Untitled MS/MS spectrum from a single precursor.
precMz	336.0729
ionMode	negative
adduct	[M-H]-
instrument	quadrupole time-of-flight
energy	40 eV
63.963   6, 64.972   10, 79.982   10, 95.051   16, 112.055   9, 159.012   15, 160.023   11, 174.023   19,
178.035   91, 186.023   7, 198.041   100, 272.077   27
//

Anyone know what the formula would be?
C13H17F2NO5S
Q: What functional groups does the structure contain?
carboxylic acid, sulfonamide, furan
Annotation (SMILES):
Cc1oc(C)c(S(=O)(=O)NCC2CCCC2(F)F)c1C(=O)O
